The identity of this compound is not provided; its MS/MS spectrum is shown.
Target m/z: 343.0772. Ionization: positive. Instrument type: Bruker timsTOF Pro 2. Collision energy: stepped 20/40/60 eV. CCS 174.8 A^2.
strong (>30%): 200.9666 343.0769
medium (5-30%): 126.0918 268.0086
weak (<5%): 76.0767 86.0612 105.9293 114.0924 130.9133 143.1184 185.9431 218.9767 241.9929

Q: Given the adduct [M+H]+, what is the neutral mass? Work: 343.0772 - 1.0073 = 342.0699 Da.
Elemental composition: C13H19BrN4O2, +2.3 ppm, RDBE 6.
Sub-formulas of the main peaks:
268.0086 C10H11BrN3O+, loss of C3H9NO
200.9666 C6H6BrN2O+, loss of C7H14N2O
126.0918 C7H12NO+, loss of C6H8BrN3O
Matched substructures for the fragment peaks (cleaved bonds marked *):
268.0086 *C1CN(C(=O)c2[nH]nc(CC)c2Br)CC1*
200.9666 *C(=O)c1[nH]nc(CC)c1Br
126.0918 *CC1OCCN(C)C1C*
What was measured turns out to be CCc1n[nH]c(C(=O)N2CC3OCCN(C)C3C2)c1Br, i.e. C13H19BrN4O2.
